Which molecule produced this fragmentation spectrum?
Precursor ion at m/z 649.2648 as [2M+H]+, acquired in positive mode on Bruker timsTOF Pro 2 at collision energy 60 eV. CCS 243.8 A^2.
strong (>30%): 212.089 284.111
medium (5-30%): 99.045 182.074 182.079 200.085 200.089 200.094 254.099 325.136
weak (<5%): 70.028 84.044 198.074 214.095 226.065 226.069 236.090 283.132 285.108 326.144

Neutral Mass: 324.1285
Precursor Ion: C32H37F4N4O6+
Fragments: 325.136 C16H19F2N2O3+; 254.099 C13H14F2NO2+; 99.045 C5H7O2+; 70.028 C3H4NO+
Formula: C16H18F2N2O3
Rdbe: 8
Groups: amide, benzene ring, morpholine, aryl fluoride
Smiles: CC(=O)N1CC(C(=O)N2CCOC(c3ccc(F)c(F)c3)C2)C1
